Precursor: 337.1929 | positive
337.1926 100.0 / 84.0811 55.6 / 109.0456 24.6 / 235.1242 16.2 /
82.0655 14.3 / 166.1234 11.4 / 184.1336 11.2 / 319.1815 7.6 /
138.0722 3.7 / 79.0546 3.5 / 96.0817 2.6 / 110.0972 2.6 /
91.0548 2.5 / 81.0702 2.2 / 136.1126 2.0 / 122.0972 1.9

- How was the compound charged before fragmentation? [M+H]+
- Possible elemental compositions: C18H25FN2O3 (+2.1 ppm), C14H24N8S (+3.4 ppm), C21H24N2O2 (+5.5 ppm), C16H24F4N2O (+9.4 ppm); 33 CHNOPSFCl formulas within 10 ppm
- Neutral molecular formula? C18H25FN2O3
- Calculate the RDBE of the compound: 7
- What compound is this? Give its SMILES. C(NC(=O)CN1CCCC1C1COCCC1O)c1ccccc1F
- Instrument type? Bruker timsTOF Pro 2
- Energy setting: stepped 20/40/60 eV
- CCS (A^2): 179.8
